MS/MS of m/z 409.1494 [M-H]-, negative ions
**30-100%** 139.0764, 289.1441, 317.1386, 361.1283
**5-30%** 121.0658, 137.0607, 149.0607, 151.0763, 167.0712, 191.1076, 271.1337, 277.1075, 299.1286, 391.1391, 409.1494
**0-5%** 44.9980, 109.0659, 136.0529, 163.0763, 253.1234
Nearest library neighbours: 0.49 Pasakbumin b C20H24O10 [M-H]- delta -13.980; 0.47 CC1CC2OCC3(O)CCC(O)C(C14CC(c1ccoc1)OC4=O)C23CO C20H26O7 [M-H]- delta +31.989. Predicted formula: C20H26O9. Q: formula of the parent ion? C20H25O9-. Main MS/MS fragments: 391.1391 C20H23O8-; 361.1283 C19H21O7-; 317.1386 C18H21O5-; 289.1441 C17H21O4-; 191.1076 C12H15O2-; 149.0607 C9H9O2-; 139.0764 C8H11O2-; 137.0607 C8H9O2-. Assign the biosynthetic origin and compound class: Terpenoids > Triterpenoids > Quassinoids. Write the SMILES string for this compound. CC1=CC(=O)C(O)C2(C)C1CC1OC(=O)C(O)C3(O)C(C)C(O)C4(O)OCC13C42. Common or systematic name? 13,21-dihydroeurycomanone. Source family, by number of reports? Simaroubaceae. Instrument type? Orbitrap ID-X, MSn scans merged into one pseudo-MS2. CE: stepped or merged NCE 15/20/40/60.
